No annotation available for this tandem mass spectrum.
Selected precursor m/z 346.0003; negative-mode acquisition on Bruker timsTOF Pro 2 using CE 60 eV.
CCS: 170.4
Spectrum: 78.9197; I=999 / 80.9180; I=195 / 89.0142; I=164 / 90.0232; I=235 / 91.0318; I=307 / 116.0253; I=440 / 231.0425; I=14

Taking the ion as [M-H]-, the neutral mass is 346.0003 + 1.0073 = 347.0076 Da.
Elemental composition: C15H11BrFN3O, +1.8 ppm, RDBE 11.
Major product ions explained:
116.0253 C6H2N3-, loss of C9H8BrFO
89.0142 C5HN2-, loss of C10H9BrFNO
78.9197 Br-, loss of C15H10FN3O; bromide
Assigned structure N#Cc1ccc(C(=O)N2CCc3c(Br)ccc(F)c3C2)[nH]1; molecular formula C15H11BrFN3O.
